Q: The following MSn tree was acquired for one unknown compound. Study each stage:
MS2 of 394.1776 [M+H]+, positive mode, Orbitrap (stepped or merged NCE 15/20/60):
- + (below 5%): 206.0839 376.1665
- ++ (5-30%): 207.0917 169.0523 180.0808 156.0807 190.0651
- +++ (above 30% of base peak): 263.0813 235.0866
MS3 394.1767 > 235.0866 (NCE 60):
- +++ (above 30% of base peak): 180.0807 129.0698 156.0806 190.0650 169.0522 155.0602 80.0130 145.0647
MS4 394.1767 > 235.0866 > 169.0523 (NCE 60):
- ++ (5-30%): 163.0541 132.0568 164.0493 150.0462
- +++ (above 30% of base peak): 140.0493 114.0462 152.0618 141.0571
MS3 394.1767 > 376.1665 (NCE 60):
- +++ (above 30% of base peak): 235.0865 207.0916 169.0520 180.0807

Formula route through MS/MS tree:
C22H24N3O4+ -(C7H13NO3)-> C15H11N2O+
C22H24N3O4+ -(H2O)-> C22H22N3O3+
{"formula": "C22H23N3O4", "smiles": "CC(C)CC(NC(=O)Cn1nc(-c2cccc3ccccc23)ccc1=O)C(=O)O"}
